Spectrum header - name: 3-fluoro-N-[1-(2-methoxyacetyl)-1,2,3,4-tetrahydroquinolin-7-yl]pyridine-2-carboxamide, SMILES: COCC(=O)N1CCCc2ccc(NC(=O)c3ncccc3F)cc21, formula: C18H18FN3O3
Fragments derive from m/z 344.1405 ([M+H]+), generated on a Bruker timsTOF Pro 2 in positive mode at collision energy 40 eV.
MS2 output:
ProductMz | RelativeIntensity | annotation
96.0253 | 0.388 | C5H3FN+
98.0409 | 0.137 | C5H5FN+
124.0202 | 0.122 | C6H3FNO+
144.0815 | 0.190 | 
172.0768 | 0.064 | 
174.0798 | 0.176 | 
187.0873 | 1.000 | 
204.1026 | 0.072 | 
215.0821 | 0.069 | 
284.1204 | 0.082 | C16H15FN3O+
294.1046 | 0.079 | C17H13FN3O+
326.1312 | 0.096 | C18H17FN3O2+
Collision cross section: 179.2
